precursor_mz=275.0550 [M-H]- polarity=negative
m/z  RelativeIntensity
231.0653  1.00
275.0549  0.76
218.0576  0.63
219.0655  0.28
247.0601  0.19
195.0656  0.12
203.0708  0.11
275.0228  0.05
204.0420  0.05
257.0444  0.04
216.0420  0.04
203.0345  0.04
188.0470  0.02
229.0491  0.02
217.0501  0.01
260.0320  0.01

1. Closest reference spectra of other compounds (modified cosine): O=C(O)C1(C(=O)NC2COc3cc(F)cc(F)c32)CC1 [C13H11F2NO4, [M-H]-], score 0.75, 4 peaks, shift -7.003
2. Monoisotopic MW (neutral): 276.0634
3. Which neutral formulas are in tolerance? C11H4N10 (+0.9 ppm), C9H13ClN4O4 (-0.9 ppm), C14H12O6 (-4.0 ppm); 20 CHNOPSFCl formulas within 5 ppm
4. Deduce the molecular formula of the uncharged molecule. C14H12O6
5. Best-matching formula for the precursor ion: C14H11O6-
6. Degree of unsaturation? 9
7. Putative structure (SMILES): COc1cc(O)c2c(c1)C1(OC2=O)C(C)=CC(=O)C1O
8. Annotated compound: Talaroflavone
9. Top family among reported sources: Pleosporaceae
10. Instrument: Orbitrap ID-X
11. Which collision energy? NCE 20%
